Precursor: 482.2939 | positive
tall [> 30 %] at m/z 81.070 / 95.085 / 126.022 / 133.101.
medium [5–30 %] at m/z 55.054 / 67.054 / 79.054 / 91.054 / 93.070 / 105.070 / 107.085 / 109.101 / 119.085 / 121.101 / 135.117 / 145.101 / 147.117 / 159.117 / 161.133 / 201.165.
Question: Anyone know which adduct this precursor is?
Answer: [M+H-H2O]+
Question: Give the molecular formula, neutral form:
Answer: C26H45NO6S
Question: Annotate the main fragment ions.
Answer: 133.101 C10H13+; 126.022 C2H8NO3S+; 107.085 C8H11+; 95.085 C7H11+; 81.070 C6H9+
Question: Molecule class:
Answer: Steroids and steroid derivatives / Bile acids, alcohols and derivatives
Question: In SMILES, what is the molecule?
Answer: CC(CCC(=O)NCCS(=O)(=O)O)C1CCC2C3C(O)CC4CC(O)CCC4(C)C3CCC12C
Question: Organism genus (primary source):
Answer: Homo
Question: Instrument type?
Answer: Orbitrap ID-X
Question: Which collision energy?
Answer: NCE 60%
